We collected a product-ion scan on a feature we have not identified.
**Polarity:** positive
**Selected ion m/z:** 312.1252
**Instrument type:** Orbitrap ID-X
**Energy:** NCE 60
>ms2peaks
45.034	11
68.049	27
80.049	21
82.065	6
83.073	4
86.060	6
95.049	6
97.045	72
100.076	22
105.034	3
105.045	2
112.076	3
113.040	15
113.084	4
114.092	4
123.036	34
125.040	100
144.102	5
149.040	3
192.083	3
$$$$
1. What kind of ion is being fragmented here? [M+H]+
2. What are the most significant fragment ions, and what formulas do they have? 125.040 C7H6FO+, 100.076 C5H10NO+, 97.045 C6H6F+, 80.049 C5H6N+, 68.049 C4H6N+
3. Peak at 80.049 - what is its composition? C5H6N+
4. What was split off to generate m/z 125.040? C8H13NO4
5. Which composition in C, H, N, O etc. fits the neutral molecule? C15H18FNO5
6. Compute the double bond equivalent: 7
7. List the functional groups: ester, amide, methoxy, benzene ring, pyrrolidine, aryl fluoride
8. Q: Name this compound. methyl 1-(2-(4-fluorophenoxy)acetyl)-4-methoxypyrrolidine-2-carboxylate
9. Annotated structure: COC(=O)C1CC(OC)CN1C(=O)COc1ccc(F)cc1
